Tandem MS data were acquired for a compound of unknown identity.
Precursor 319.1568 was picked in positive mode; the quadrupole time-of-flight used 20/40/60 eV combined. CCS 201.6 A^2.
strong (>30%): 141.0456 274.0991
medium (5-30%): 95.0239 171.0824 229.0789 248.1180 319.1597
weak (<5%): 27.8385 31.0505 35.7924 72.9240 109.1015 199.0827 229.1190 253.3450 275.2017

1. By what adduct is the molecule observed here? [M+H]+
2. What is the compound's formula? C16H19FN4O2
3. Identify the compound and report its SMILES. CCNC(=O)c1ccc(C)c(NC(=O)c2cnn(CCF)c2)c1
